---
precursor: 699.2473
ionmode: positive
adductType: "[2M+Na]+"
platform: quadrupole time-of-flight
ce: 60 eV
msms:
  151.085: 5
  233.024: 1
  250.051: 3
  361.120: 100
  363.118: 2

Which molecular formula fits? C16H22N2O4S. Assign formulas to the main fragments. 250.051 C10H13NNaO3S+, 151.085 C6H12N2NaO+. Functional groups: amide; lactam; sulfone; benzene ring. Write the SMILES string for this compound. Cc1ccc(S(=O)(=O)CC(=O)NC2CCCCNC2=O)cc1C.
